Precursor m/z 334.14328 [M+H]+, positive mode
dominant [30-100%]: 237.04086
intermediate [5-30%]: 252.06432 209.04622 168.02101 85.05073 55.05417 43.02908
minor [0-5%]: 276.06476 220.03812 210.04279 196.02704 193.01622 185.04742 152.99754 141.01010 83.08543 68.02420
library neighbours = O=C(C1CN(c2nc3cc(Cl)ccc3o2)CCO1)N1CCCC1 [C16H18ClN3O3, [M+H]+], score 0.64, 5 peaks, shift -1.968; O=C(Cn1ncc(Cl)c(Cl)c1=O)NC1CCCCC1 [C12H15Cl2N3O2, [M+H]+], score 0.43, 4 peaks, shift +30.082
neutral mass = 333.1356
candidate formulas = C13H23N3O5S (+0.5 ppm), C16H20ClN5O (+1.1 ppm), C11H25FNO7P (+2.2 ppm); 27 CHNOPSFCl formulas within 5 ppm
formula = C16H20ClN5O
fragments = 252.06432 C10H11ClN5O+; 237.04086 C9H8ClN5O+; 209.04622 C11H5N4O+
groups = methoxy, benzene ring, aryl chloride
smiles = O(C)c1ccc(Cl)cc1-c1nc(N)nc(NC2CCCCC2)n1
instrument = Orbitrap ID-X
collision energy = NCE 60%
